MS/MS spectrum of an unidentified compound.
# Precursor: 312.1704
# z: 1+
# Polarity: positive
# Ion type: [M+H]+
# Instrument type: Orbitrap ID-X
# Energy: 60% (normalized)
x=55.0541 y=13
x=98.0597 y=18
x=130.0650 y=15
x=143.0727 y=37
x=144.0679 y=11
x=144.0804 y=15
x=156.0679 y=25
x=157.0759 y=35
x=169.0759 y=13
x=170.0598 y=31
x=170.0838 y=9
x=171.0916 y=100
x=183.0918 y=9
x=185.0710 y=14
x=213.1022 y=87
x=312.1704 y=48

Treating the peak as [M+H]+ leaves a neutral of 312.1704 - 1.0073 = 311.1631 Da.
At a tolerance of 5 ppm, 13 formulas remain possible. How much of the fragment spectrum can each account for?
C8H19F2N9O2 +0.5 ppm, 90%
C18H21N3O2 -0.8 ppm, 100%
C9H23FN7O2P -1.2 ppm, 91%
C11H18FN9O +4.1 ppm, 86%
Fragment-based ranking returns C18H21N3O2; error = -0.8 ppm, RDBE = 10.
Proposed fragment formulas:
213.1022 C13H13N2O+, loss of C5H9NO
171.0916 C11H11N2+, loss of C7H11NO2
170.0598 C11H8NO+, loss of C7H14N2O
157.0759 C10H9N2+, loss of C8H13NO2
156.0679 C10H8N2+, loss of C8H14NO2
130.0650 C9H8N+, loss of C9H14N2O2
98.0597 C5H8NO+, loss of C13H14N2O
Which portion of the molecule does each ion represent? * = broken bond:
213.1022 *C1CN(c2ccnc3ccccc23)CCO1
130.0650 *c1ccnc2ccccc12
98.0597 *C(=O)N1CCCC1
Conclusion: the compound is O=C(C1CN(c2ccnc3ccccc23)CCO1)N1CCCC1, formula C18H21N3O2.
